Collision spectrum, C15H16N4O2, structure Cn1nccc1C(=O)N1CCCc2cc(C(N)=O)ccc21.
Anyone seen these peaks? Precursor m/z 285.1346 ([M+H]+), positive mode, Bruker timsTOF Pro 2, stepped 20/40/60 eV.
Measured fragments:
268.109/999 | 109.040/930 | 285.135/453 | 132.045/192 | 175.051/156 | 160.076/131
132.081/114 | 142.066/97 | 115.055/76 | 117.058/73 | 118.065/52 | 104.050/45
242.129/41 | 147.055/35 | 130.065/32 | 203.082/29
